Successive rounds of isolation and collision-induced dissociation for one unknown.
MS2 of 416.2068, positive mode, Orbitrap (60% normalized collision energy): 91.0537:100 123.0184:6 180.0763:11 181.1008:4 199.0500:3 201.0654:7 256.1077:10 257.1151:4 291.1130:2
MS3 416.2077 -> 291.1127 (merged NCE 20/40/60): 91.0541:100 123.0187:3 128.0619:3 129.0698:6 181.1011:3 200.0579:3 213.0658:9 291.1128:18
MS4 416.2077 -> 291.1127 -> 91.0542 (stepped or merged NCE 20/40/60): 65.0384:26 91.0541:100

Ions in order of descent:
C24H26N5O2+ -(C6H11N3)-> C18H15N2O2+ -(C11H8N2O2)-> C7H7+
Adduct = [M+H]+
Formula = C24H25N5O2
Smiles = O=C(NCCCn1ccnc1)c1cn(Cc2ccccc2)nc1OCc1ccccc1
